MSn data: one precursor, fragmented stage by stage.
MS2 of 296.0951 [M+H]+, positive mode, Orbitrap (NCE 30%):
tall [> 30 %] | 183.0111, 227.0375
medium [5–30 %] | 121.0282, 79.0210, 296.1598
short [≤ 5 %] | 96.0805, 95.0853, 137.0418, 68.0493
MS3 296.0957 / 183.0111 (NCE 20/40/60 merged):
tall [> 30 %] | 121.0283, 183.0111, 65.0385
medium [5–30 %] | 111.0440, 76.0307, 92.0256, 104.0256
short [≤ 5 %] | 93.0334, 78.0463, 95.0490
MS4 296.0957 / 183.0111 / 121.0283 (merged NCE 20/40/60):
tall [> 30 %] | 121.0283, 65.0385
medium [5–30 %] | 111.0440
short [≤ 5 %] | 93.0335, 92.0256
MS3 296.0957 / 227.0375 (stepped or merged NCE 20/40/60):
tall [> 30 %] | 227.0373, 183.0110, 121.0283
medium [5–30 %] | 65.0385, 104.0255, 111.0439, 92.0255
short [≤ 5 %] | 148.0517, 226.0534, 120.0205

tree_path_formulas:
C14H18NO4S+, minus C6H11NO gives C8H7O3S+, minus CH2OS gives C7H5O2+
C14H18NO4S+, minus C4H7N gives C10H11O4S+
Question: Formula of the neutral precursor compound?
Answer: C14H17NO4S
Question: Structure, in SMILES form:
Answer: CS(=O)(=O)c1ccc(C(=O)N2CCOCC23CC3)cc1
Question: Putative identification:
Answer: 4-(4-methanesulfonylbenzoyl)-7-oxa-4-azaspiro[2.5]octane
